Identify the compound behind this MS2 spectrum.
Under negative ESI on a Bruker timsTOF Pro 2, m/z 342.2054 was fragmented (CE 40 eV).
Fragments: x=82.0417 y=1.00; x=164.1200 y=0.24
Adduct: [M-H]-
Formula: C17H25N7O
Smiles: c1cnn(C2CCCCC2)c1NC(=O)NC1CCCn2nc(C)nc21
